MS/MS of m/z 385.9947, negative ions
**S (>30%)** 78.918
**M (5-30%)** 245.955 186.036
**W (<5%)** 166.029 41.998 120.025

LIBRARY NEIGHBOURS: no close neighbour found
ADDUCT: [M-H]-
FORMULA: C17H11BrFN3O2
FRAGMENTS: 245.955 C11H5BrNO-, 186.036 C11H5FNO-, 78.918 Br-
SMILES: O=C(Nc1cccnc1)c1cc(C(=O)c2c(F)cccc2Br)c[nH]1
NAME: ERK5-IN-2
INSTRUMENT: Orbitrap ID-X
COLLISION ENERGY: NCE 60%
